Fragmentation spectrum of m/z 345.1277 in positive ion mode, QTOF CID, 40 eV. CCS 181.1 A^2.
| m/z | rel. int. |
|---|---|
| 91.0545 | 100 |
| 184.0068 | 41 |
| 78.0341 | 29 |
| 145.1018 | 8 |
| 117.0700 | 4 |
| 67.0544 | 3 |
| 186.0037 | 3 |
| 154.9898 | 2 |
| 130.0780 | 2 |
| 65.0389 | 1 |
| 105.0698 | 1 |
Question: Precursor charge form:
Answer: [M+H]+
Question: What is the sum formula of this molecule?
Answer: C18H20N2O3S
Question: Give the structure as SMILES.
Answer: O=C(CS(=O)(=O)c1ccccn1)NCC1(c2ccccc2)CCC1
